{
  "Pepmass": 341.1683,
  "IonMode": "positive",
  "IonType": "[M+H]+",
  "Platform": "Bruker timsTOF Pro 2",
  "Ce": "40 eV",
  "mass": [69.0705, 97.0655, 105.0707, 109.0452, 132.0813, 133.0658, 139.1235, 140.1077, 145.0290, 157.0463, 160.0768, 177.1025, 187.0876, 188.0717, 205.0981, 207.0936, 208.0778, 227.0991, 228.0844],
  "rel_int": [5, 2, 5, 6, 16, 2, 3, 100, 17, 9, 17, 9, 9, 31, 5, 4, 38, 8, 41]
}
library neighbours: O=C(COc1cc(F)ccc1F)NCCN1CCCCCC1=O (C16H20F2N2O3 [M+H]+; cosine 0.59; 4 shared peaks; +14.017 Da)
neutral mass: 340.1598
formula: C17H22F2N2O3
smiles: c1ccc(OC(F)F)c(CC(=O)NCCNC(=O)C2CCCC2)c1
name: N-[2-(cyclopentylformamido)ethyl]-2-[2-(difluoromethoxy)phenyl]acetamide
